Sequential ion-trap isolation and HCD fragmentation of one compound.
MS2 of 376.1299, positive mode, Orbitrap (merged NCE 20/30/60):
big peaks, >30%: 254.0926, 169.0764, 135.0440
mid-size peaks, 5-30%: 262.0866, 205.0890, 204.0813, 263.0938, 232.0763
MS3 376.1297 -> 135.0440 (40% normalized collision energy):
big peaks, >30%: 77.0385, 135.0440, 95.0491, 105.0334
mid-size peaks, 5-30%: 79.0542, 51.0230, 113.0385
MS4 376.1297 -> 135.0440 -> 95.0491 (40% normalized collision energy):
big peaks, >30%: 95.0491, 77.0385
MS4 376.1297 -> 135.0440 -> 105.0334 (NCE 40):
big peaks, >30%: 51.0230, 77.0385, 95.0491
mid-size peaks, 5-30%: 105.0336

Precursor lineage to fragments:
C21H18N3O4+ -(C13H11N3O2)-> C8H7O2+ -(C2O)-> C6H7O+
C21H18N3O4+ -(C13H11N3O2)-> C8H7O2+ -(CH2O)-> C7H5O+
Question: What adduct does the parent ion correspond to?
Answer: [M+H]+
Question: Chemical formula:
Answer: C21H17N3O4
Question: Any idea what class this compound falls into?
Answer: Indoles and derivatives / Pyridoindoles
Question: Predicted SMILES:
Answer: C1(=O)CNC(=O)C2Cc3c([nH]c4ccccc34)C(c3ccc4c(c3)OCO4)N12
Question: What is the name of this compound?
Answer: Nortadalafil
